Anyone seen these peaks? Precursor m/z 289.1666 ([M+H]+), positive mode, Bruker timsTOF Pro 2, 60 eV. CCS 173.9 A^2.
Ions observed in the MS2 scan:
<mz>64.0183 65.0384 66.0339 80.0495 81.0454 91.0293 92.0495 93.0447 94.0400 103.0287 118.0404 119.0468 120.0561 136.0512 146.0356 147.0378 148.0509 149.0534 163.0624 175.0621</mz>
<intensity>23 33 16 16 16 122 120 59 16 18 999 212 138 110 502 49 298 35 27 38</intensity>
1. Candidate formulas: C15H20N4O2 (+2.4 ppm), C13H25N2O3P (-3.3 ppm), C10H21ClN8 (+5.4 ppm), C10H20F4N4O (+6.9 ppm); 15 CHNOPSFCl formulas within 10 ppm
2. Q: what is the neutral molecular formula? C15H20N4O2
3. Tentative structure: CC(C)n1ncc2cc(C(=O)NCC3CCOC3)cnc21
